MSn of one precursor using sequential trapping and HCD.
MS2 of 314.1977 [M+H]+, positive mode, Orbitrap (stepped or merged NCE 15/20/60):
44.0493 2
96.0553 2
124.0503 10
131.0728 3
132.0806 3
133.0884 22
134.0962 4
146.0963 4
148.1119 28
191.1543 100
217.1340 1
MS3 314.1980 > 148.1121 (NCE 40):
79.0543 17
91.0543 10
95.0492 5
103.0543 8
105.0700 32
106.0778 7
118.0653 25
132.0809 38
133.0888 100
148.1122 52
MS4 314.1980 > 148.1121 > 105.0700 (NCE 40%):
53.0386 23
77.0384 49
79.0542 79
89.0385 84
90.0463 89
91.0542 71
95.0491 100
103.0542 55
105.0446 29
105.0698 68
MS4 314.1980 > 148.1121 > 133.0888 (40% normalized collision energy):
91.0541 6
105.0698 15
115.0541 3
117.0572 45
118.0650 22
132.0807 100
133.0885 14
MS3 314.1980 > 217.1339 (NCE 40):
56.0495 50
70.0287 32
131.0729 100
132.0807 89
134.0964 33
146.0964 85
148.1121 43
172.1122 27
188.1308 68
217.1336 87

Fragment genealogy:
C17H24N5O+ -(C7H10N4O)-> C10H14N+ -(C2H5N)-> C8H9+
C17H24N5O+ -(C7H10N4O)-> C10H14N+ -(CH3)-> C9H11N+
C17H24N5O+ -(C4H7N3)-> C13H17N2O+
Question: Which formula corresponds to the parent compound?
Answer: C17H23N5O
Question: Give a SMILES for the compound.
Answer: Cc1cccc(N2CCN(C(=O)Nc3cnn(C)c3)CC2)c1C
